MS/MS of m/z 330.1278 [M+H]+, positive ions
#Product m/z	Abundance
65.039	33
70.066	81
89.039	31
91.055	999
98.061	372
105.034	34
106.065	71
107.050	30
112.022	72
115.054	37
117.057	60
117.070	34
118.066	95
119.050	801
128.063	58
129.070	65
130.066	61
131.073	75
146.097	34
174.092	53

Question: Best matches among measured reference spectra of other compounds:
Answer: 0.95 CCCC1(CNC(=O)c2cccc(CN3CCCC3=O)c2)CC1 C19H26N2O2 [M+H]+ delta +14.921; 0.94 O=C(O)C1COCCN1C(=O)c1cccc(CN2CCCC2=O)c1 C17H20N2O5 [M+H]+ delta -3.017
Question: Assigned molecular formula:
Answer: C17H19N3O2S
Question: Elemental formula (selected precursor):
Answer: C17H20N3O2S+
Question: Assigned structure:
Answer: Cc1csc(CNC(=O)c2cccc(CN3CCCC3=O)c2)n1
Question: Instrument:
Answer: Bruker timsTOF Pro 2
Question: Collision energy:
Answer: 60 eV
Question: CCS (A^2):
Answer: 181.4
